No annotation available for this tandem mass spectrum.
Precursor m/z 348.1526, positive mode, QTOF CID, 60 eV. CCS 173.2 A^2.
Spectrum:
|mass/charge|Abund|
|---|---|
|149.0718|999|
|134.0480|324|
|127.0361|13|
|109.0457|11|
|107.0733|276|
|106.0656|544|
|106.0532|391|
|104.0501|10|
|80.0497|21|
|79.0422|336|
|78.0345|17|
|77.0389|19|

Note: [M+H]+ assumed; M = 348.1526 - 1.0073 = 347.1453 Da.
Considering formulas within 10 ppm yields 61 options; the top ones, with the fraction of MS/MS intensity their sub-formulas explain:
C13H17N9O3 -0.3 ppm, 100%
C18H19F2N3O2 +2.3 ppm, 100%
C12H21N5O7 +3.5 ppm, 100%
On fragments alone C18H19F2N3O2 and C13H17N9O3 are a draw. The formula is C18H19F2N3O2 (+2.3 ppm, RDBE 10).
Fragment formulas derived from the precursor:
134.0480 C7H6N2O+, loss of C11H14F2NO
107.0733 C7H9N+, loss of C11H11F2N2O2
106.0656 C7H8N+, loss of C11H12F2N2O2
Substructures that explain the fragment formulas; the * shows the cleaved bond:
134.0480 *C(=O)NC(*)c1cccnc1
107.0733 *C(C)c1cccnc1
106.0656 *C(C)c1cccnc1
Here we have 2-(3,4-difluorophenyl)-N-[1-(pyridin-3-yl)ethyl]morpholine-4-carboxamide, C18H19F2N3O2, whose SMILES is Fc1cc(C2CN(C(=O)NC(C)c3cccnc3)CCO2)ccc1F.
